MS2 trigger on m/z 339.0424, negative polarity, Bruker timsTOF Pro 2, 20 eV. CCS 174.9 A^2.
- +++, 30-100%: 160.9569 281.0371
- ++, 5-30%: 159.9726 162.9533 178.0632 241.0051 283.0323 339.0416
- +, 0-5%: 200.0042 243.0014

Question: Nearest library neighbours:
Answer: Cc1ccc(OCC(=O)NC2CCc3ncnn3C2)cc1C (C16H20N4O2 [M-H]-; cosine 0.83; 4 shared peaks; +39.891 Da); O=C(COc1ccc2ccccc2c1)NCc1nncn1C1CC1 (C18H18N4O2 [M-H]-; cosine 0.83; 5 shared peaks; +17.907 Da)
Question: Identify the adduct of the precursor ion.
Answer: [M-H]-
Question: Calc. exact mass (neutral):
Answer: 340.0494
Question: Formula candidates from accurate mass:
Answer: C14H14Cl2N4O2 (+0.9 ppm), C9H14Cl2F4N4O (+4.7 ppm), C11H20Cl2F2O3S (+5.4 ppm), C9H16ClF3N2O4S (+7.5 ppm); 127 CHNOPSFCl formulas within 10 ppm
Question: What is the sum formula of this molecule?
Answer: C14H14Cl2N4O2
Question: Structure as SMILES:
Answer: O=C(COc1cc(Cl)cc(Cl)c1)NCc1nncn1C1CC1
